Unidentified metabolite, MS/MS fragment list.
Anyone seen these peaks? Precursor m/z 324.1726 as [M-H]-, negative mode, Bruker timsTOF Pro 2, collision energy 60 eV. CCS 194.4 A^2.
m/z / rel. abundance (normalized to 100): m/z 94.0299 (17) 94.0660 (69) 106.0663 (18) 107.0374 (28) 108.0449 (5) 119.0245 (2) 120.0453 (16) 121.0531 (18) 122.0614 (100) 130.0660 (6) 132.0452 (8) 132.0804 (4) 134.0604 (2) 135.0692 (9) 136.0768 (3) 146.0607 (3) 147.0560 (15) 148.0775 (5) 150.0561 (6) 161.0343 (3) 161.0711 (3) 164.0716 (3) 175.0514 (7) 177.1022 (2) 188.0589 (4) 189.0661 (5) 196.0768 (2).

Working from [M-H]-: M = 324.1726 + 1.0073 = 325.1799 Da.
28 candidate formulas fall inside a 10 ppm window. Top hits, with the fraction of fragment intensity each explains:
C16H24FN3O3 -0.9 ppm, 99%
C19H23N3O2 +2.6 ppm, 100%
C14H24ClN7 +5.2 ppm, 100%
C16H27N3O2S -7.8 ppm, 99%
Both C19H23N3O2 and C14H24ClN7 account for the product ions equally. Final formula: C19H23N3O2 (+2.6 ppm, RDBE 10).
Can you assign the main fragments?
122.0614 C7H8NO-, loss of C12H14N2O
121.0531 C7H7NO-, loss of C12H15N2O
120.0453 C7H6NO-, loss of C12H16N2O
107.0374 C6H5NO-, loss of C13H17N2O
106.0663 C7H8N-, loss of C12H14N2O2
94.0660 C6H8N-, loss of C13H14N2O2
94.0299 C5H4NO-, loss of C14H18N2O
Spectrum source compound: CCc1cc(C(=O)N2CCN(c3cccc(C)c3)CC2)cc(=O)[nH]1, C19H23N3O2.
